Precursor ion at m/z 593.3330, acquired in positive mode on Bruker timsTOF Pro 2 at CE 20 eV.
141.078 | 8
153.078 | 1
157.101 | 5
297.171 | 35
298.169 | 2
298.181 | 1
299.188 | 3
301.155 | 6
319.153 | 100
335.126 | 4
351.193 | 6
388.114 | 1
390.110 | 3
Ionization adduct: [2M+H]+
Formula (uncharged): C17H20N4O
What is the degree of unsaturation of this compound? 10
Tentative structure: Cn1cc(NC(=O)N2CC3(CCC3)C2c2ccccc2)cn1
